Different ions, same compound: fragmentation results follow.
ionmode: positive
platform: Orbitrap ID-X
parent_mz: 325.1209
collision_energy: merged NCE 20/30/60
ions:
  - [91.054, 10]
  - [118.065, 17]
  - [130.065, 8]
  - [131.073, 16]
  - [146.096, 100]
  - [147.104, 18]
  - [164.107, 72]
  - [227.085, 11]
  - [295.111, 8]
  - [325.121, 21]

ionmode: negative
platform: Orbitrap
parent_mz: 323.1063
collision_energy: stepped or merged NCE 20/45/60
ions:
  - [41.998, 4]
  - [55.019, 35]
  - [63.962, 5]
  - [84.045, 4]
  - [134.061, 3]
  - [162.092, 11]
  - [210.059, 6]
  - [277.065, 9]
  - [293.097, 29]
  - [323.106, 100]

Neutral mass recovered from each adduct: 324.1136 from 325.1209 as [M+H]+; 324.1136 from 323.1063 as [M-H]-.
1. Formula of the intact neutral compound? C15H20N2O4S
2. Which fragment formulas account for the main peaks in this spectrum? from the [M-H]- precursor, 293.097 C14H17N2O3S-; 277.065 C13H13N2O3S-; 210.059 C10H12NO2S-; 63.962 O2S-; 55.019 C3H3O-
3. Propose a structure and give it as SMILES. O=S(=O)(NC(=O)C1(C)COC1)c1ccc2c(c1)N(C)CCC2
